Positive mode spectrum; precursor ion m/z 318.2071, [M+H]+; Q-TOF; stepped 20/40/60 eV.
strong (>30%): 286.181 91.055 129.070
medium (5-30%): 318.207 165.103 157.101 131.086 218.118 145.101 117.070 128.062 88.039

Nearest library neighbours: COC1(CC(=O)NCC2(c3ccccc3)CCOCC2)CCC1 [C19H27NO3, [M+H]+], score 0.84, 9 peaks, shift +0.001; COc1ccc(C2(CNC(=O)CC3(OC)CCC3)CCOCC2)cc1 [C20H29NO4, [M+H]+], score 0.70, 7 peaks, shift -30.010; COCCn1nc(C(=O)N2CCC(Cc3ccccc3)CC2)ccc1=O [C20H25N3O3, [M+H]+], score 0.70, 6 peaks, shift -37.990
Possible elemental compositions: C19H27NO3 (+2.3 ppm), C17H24FN5 (-5.5 ppm), C14H27F4NO2 (+6.4 ppm); 12 CHNOPSFCl formulas within 10 ppm
Which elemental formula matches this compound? C19H27NO3
Determine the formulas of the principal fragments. 286.181 C18H24NO2+; 129.070 C10H9+; 91.055 C7H7+
Characteristic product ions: 91.055 = benzyl/tropylium
Compound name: 1-[(3R,4R)-3-(hydroxymethyl)-4-phenylpiperidin-1-yl]-2-(1-methoxycyclobutyl)ethan-1-one
Candidate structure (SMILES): COC1(CC(=O)N2CCC(c3ccccc3)C(CO)C2)CCC1
